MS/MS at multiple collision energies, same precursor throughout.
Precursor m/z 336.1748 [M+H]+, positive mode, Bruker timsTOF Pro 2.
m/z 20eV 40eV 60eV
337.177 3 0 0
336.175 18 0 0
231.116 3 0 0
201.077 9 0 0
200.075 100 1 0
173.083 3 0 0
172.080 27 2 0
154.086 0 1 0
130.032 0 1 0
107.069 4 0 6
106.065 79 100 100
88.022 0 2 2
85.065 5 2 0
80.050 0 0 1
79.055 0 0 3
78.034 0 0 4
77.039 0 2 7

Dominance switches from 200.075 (C9H14NO2S+) to 106.065 (C7H8N+) across the collision energy range.
{"fragments": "200.075 C9H14NO2S+; 172.080 C8H14NOS+; 106.065 C7H8N+", "formula": "C17H25N3O2S", "smiles": "c1cnccc1CCN(C)C(=O)C1CSCN1C(=O)C(C)(C)C"}
